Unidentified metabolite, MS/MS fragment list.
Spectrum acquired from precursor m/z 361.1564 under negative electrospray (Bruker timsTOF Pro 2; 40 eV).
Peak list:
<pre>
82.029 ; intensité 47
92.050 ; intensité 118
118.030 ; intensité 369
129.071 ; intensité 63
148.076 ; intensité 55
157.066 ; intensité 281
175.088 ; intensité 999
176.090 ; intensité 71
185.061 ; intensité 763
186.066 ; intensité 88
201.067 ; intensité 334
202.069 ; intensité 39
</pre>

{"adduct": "[M-H]-", "precursor_ion": "C22H21N2O3-", "formula": "C22H22N2O3", "smiles": "Cc1ccc2c(CC(=O)Nc3cccc(C(=O)NC4CC4)c3)coc2c1C"}
